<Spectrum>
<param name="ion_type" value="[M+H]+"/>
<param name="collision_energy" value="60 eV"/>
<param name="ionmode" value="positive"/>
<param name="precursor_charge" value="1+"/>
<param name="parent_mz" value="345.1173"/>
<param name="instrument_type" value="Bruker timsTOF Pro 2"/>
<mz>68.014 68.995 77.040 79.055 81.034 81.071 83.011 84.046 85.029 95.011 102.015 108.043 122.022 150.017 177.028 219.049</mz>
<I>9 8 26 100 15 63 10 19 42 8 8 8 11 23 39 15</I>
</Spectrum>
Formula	C14H15F3N4O3
Smiles	FC(F)(F)COc1cnc(-c2noc(CCC3CCCO3)n2)cn1
